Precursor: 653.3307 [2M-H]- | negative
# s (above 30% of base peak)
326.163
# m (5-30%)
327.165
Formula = C17H21N5O2
Precursor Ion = C34H41N10O4-
Smiles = [nH]1nnnc1C1CCCN(C(=O)c2ccc(OC)c(C3CC3)c2)C1
Instrument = Bruker timsTOF Pro 2
Collision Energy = 20/40/60 eV combined
Ccs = 251.9
